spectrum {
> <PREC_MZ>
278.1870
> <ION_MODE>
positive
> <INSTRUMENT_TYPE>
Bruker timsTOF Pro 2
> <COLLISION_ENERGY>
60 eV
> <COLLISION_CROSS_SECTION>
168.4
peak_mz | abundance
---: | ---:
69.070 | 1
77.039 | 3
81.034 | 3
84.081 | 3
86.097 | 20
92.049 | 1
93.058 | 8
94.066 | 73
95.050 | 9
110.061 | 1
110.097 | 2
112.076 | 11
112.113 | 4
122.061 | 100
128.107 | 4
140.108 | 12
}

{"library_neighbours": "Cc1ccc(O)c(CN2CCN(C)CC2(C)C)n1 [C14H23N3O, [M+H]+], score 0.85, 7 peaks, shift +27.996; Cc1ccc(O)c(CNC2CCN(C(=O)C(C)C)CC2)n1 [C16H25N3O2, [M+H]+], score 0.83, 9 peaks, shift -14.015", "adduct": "[M+H]+", "neutral_mass": "277.1790", "formula": "C15H23N3O2", "smiles": "Cc1ccc(O)c(CNCCC(=O)N2CCCCC2)n1"}
